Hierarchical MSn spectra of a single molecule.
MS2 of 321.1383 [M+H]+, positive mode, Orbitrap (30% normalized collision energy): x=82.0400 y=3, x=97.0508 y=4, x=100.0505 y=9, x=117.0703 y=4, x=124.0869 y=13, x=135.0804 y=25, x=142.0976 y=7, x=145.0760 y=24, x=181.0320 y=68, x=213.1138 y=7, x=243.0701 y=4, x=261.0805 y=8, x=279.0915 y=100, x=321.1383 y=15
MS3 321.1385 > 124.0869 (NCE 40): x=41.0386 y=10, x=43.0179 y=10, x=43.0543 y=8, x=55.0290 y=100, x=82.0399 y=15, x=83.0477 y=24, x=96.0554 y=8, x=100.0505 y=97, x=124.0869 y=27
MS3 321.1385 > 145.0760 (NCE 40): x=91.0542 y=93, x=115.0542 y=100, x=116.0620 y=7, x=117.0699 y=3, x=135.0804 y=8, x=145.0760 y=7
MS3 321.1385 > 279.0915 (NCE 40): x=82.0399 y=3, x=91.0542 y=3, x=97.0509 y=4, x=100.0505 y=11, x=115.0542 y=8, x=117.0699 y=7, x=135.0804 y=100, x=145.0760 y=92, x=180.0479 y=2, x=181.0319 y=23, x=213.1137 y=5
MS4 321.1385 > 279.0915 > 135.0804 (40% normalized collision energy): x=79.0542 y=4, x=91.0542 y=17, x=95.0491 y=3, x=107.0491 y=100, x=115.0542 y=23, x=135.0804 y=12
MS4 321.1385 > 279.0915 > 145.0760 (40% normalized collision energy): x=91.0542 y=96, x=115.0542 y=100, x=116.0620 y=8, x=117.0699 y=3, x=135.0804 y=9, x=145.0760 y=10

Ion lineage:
C15H21N4O2S+ -(C9H11NO2S)-> C6H10N3+
C15H21N4O2S+ -(C3H6)-> C12H15N4O2S+
1. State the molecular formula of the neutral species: C15H20N4O2S
2. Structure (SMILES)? CC(C)n1ncnc1CNS(=O)(=O)c1ccc2c(c1)CCC2
